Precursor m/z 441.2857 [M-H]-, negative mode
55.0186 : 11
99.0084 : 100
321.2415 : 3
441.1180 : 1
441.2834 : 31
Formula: C24H42O7
Fragments: 99.0084 C4H3O3-, 55.0186 C3H3O-
Class: Prenol lipids / Diterpenoids
Groups: carboxylic acid; ester; alcohol
Smiles: CC(CCOC(=O)CCC(=O)O)CCC1(C)C(C)CCC2(C)C1CC(O)C(O)C2(C)O
Instrument: Orbitrap ID-X
Collision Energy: stepped or merged NCE 20/45/60
